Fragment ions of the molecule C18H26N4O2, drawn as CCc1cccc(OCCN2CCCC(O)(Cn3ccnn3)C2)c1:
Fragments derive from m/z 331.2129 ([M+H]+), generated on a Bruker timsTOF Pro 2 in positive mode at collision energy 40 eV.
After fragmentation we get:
Major: 95.073, 110.097, 112.076, 121.065, 122.097, 123.105, 124.113, 140.108, 244.170, 246.186
Moderate: 94.066, 96.081, 108.081, 126.092, 149.097, 192.139
Ion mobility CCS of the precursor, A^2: 180.0
